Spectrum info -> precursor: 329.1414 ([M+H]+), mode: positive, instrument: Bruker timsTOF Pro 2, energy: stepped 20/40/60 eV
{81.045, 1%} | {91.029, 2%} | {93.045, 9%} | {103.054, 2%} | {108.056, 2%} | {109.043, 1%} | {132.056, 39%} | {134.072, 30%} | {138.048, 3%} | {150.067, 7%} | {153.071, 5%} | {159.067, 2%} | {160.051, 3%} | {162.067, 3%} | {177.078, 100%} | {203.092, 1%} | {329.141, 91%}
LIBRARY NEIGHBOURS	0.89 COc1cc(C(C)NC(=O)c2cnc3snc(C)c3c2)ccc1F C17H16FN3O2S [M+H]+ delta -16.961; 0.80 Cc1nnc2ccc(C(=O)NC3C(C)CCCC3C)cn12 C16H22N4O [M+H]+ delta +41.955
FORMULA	C17H17FN4O2
PRECURSOR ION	C17H18FN4O2+
FRAGMENTS	153.071 C9H10FO+, 134.072 C7H8N3+, 132.056 C7H6N3+
GROUPS	amide; methoxy; benzene ring; pyridine; imidazole; aryl fluoride
SMILES	COc1ccc(C(C)NC(=O)c2cnc3[nH]c(C)nc3c2)cc1F
